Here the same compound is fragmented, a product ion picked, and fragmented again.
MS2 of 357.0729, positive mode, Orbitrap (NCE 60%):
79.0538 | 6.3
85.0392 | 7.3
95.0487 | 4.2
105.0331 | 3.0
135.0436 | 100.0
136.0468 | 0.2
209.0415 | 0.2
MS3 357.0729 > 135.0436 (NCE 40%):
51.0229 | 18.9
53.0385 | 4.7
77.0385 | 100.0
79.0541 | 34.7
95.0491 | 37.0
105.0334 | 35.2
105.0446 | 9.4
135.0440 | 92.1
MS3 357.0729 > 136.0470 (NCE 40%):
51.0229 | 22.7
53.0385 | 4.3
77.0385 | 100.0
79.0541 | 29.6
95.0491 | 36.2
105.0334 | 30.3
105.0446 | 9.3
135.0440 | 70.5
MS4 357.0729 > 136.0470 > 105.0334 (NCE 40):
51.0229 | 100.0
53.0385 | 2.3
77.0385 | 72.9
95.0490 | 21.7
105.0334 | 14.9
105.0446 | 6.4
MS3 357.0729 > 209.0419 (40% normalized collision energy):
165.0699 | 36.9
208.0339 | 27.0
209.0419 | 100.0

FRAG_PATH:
C18H17N2O2S2+ -(C10H10N2S2)-> C8H7O2+
ADDUCT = [M+H]+
FORMULA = C18H16N2O2S2
SMILES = c1nc(SCc2ccc3c(c2)OCO3)c2c3c(sc2n1)CCCC3
